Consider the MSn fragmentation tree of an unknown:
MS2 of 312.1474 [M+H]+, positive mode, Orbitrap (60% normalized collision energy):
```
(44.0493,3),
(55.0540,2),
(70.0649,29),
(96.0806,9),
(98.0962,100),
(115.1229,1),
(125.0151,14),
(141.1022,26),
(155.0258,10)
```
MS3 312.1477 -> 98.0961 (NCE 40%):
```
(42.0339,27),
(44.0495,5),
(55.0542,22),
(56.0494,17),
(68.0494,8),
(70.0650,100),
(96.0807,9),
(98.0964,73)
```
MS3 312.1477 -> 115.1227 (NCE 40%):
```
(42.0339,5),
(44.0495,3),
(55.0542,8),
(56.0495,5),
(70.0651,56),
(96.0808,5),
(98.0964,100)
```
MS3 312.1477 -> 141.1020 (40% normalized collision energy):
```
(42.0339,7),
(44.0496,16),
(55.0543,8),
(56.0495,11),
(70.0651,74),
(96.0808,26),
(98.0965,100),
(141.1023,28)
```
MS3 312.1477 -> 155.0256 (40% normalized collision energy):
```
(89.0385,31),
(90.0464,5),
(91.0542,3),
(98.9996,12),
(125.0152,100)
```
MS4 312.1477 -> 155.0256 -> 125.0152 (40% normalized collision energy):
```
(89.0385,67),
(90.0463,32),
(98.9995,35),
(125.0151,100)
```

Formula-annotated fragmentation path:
C15H23ClN3O2+ -(C9H11ClN2O2)-> C6H12N+
C15H23ClN3O2+ -(C9H8ClNO2)-> C6H15N2+
C15H23ClN3O2+ -(C8H10ClNO)-> C7H13N2O+
C15H23ClN3O2+ -(C7H15N3O)-> C8H8ClO+ -(CH2O)-> C7H6Cl+
Which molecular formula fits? C15H22ClN3O2. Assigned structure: COc1cc(Cl)ccc1CNC(=O)NCC1CCCN1C.
